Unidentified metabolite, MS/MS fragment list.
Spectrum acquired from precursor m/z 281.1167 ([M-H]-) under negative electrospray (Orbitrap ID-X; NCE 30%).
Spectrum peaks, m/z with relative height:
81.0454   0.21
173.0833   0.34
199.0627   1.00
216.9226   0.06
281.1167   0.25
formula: C14H14N6O
name: 1-methyl-N-[3-(5-methyl-1H-1,2,4-triazol-3-yl)phenyl]-1H-pyrazole-4-carboxamide
smiles: c1(C)nc(-c2cccc(NC(=O)c3cnn(C)c3)c2)n[nH]1
